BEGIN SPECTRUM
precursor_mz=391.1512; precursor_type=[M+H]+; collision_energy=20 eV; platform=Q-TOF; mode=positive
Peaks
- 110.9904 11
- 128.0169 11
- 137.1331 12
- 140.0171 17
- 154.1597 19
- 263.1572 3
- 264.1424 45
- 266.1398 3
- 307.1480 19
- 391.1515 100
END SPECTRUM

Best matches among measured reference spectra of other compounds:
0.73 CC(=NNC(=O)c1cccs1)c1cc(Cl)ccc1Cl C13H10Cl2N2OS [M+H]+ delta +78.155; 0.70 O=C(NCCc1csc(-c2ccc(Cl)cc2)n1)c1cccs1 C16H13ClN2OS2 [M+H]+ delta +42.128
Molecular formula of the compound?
C20H26N2O2S2
What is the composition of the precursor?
C20H27N2O2S2+
Assign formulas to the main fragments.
307.1480 C16H23N2O2S+, 264.1424 C15H22NOS+, 154.1597 C10H20N+
Identify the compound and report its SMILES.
CC1(C)CC(NC(=O)c2cccs2)CC(C)(CNC(=O)c2cccs2)C1
